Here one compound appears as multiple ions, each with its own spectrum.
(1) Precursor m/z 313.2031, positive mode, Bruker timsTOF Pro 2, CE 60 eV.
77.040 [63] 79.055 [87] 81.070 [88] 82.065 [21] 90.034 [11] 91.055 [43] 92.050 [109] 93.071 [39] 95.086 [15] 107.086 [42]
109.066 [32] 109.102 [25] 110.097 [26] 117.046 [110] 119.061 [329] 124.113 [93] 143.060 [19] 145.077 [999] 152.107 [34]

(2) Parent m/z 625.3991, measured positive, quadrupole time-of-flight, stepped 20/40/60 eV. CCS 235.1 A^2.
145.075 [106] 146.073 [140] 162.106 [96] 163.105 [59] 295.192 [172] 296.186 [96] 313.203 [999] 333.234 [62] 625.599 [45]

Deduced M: 312.1958 from 313.2031 as [M+H]+, 312.1959 from 625.3991 as [2M+H]+.
formula: C18H24N4O
fragments: from the [M+H]+ precursor, 145.077 C9H9N2+; 124.113 C8H14N+; 119.061 C7H7N2+; 117.046 C7H5N2+; 92.050 C6H6N+
smiles: Cc1cccc2nc(CNC(=O)CC3CC4CCC(C3)N4)cn12
